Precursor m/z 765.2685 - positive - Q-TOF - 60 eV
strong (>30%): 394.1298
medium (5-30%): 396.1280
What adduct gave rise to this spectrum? [2M+Na]+. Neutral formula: C20H22ClN3O2.
